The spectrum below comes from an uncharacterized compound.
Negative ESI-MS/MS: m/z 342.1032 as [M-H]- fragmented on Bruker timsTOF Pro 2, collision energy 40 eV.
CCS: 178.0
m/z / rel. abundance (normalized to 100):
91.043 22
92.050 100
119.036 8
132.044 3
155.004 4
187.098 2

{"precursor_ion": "C16H16N5O2S-", "formula": "C16H17N5O2S", "groups": "aniline nitrogen; nitrile; sulfonamide; benzene ring; piperidine", "smiles": "N#Cc1nccnc1N1CCCC(S(=O)(=O)Nc2ccccc2)C1", "name": "1-(3-cyanopyrazin-2-yl)-N-phenylpiperidine-3-sulfonamide"}
